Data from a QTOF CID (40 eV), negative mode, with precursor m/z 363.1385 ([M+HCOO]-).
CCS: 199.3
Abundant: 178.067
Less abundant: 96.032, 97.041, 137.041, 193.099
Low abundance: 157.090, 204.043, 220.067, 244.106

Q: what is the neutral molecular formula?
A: C17H19FN2O3
Q: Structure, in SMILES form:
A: CC(NC(=O)NC1C=CC(CO)C1)c1cc2cc(F)ccc2o1
